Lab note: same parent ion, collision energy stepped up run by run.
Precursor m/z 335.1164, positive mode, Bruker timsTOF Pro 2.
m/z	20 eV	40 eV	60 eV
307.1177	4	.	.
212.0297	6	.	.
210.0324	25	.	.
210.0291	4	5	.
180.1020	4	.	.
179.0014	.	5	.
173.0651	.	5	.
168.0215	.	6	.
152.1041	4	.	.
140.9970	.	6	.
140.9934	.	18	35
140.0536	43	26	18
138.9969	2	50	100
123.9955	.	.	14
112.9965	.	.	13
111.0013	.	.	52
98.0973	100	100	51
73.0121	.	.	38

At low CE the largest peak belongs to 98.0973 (C6H12N+); by high CE, 138.9969 (C7H4ClO+) is largest.
adduct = [M+H-H2O]+
fragments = 138.9969 C7H4ClO+; 123.9955 C6H3ClN+; 111.0013 C6H4Cl+; 98.0973 C6H12N+
formula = C17H21ClN2O4
smiles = O=C(CCNC(=O)c1ccc(Cl)cc1)NC1(C(=O)O)CCCCC1
